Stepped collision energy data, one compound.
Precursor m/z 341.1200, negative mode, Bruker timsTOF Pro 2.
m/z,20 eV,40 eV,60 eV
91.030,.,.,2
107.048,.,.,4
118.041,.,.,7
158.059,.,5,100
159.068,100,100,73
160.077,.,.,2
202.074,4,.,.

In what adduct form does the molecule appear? [M-H]-
Annotated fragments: 159.068 C8H7N4-
Provide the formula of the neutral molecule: C16H18N6OS
Compound: 3-[2-(5-methyl-1,3-thiazol-2-yl)propyl]-1-[6-(1H-pyrazol-1-yl)pyridin-3-yl]urea
SMILES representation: Cc1cnc(C(C)CNC(=O)Nc2ccc(-n3cccn3)nc2)s1
